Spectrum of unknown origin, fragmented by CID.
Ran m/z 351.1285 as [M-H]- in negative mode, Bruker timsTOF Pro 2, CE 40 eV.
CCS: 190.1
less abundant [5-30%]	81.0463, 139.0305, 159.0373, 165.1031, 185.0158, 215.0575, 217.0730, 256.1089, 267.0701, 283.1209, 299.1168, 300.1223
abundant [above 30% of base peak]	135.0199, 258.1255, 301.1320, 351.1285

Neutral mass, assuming [M-H]-: 351.1285 + 1.0073 = 352.1358 Da.
Only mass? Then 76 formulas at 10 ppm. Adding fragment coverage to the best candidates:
C9H18F2N10OS +1.1 ppm, 97%
C14H23F2N2O4P -1.6 ppm, 91%
C16H18F2N4O3 +3.1 ppm, 100%
C8H23ClF2N8OS -4.1 ppm, 84%
Result: C16H18F2N4O3 (+3.1 ppm, RDBE 9). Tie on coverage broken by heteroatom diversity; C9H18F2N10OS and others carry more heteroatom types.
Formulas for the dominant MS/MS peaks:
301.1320 C15H17N4O3-, loss of CF2
267.0701 C11H9F2N4O2-, loss of C5H8O
217.0730 C10H9N4O2-, loss of C6H8F2O
215.0575 C10H7N4O2-, loss of C6H10F2O
165.1031 C9H13N2O-, loss of C7H4F2N2O2
159.0373 C6H5F2N2O-, loss of C10H12N2O2
139.0305 C9H3N2-, loss of C7H14F2N2O3
135.0199 C6H3N2O2-, loss of C10H14F2N2O
81.0463 C4H5N2-, loss of C12H12F2N2O3
Proposed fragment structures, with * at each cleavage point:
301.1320 *Oc1ccc(NC(=O)c2cn(C3CCOCC3)nc2C)cn1
267.0701 *n1cc(C(=O)Nc2ccc(OC(F)F)nc2)c(C)n1
217.0730 *Oc1ccc(NC(=O)c2cn(*)nc2C)cn1
215.0575 *Oc1ccc(NC(=O)c2cn(*)nc2C)cn1
Everything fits N-[6-(difluoromethoxy)pyridin-3-yl]-3-methyl-1-(oxan-4-yl)-1H-pyrazole-4-carboxamide, C16H18F2N4O3, SMILES Cc1nn(C2CCOCC2)cc1C(=O)Nc1ccc(OC(F)F)nc1.
